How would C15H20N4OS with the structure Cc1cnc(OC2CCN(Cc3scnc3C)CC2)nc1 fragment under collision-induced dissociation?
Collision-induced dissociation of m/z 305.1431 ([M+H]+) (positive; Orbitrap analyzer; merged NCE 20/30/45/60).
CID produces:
44.979:3 70.065:3[C4H8N+] 82.065:4[C5H8N+] 84.081:10[C5H10N+] 85.010:11 111.055:23[C5H7N2O+] 112.021:100[C5H6NS+] 176.027:2 195.095:23[C10H15N2S+] 204.059:3 222.070:35 305.143:18[C15H21N4OS+]
